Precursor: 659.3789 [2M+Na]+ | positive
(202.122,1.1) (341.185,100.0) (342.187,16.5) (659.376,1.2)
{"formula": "C18H26N2O3", "precursor_ion": "C36H52N4NaO6+", "smiles": "O=C(NC1CC2CCC1O2)N(Cc1ccoc1)C1CCCCC1", "instrument": "Bruker timsTOF Pro 2", "collision_energy": "stepped 20/40/60 eV", "ccs": "259.1"}
